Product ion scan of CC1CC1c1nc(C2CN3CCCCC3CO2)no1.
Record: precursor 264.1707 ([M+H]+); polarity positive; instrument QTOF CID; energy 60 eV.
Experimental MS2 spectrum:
large [above 30% of base peak]:
110.0972 [C7H12N+]
medium [5-30%]:
82.0658 [C5H8N+] 112.1129 [C7H14N+] 140.1078 [C8H14NO+]
small [below 5%]:
79.0546 [C6H7+] 80.0501 [C5H6N+] 81.0702 [C6H9+] 94.0658 [C6H8N+] 96.0815 [C6H10N+] 108.0813 [C7H10N+] 138.0925 [C8H12NO+] 165.1036 [C9H13N2O+]
